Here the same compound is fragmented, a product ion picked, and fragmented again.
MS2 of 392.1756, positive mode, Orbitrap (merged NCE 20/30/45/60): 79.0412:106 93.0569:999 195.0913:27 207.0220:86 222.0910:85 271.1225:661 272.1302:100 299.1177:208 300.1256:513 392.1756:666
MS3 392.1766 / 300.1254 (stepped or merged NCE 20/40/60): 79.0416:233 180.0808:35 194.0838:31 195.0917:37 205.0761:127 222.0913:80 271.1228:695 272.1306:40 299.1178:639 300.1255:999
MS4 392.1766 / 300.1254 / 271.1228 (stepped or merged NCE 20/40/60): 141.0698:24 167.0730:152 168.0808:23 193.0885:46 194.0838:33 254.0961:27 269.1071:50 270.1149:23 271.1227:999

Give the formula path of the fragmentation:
C26H22N3O+, minus C6H6N gives C20H16N2O+, minus CHO gives C19H15N2+
1. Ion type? [M+H]+
2. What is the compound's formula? C26H21N3O
3. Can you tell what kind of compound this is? Organoheterocyclic compounds > Indoles and derivatives
4. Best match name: Linopirdine
5. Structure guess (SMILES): O=C1N(c2ccccc2)c2ccccc2C1(Cc1ccncc1)Cc1ccncc1
